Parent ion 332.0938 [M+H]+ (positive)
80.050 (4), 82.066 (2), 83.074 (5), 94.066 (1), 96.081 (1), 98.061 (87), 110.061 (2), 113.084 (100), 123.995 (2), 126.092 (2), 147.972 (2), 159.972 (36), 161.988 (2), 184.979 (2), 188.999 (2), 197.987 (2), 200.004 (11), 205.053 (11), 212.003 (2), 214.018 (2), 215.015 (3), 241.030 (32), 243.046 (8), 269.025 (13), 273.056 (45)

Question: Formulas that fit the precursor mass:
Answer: C10H14FN7O3S (+0.7 ppm), C12H24Cl2NO3P (-1.7 ppm), C14H19Cl2N3O2 (+3.3 ppm), C11H23Cl2N3O2S (-6.9 ppm), C10H14F5N5S (-7.5 ppm); 67 CHNOPSFCl formulas within 10 ppm
Question: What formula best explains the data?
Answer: C14H19Cl2N3O2
Question: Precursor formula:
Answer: C14H20Cl2N3O2+
Question: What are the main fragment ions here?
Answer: 273.056 C12H15Cl2N2O+; 241.030 C11H11Cl2N2+; 159.972 C6H4Cl2N+; 113.084 C6H11NO+; 98.061 C5H8NO+
Question: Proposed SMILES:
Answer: N(C)C(=O)C1(COC)CCCN1Cc1ncc(Cl)cc1Cl
Question: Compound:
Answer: 1-[(3,5-dichloropyridin-2-yl)methyl]-2-(methoxymethyl)-N-methylpyrrolidine-2-carboxamide
Question: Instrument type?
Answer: Bruker timsTOF Pro 2
Question: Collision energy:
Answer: 40 eV
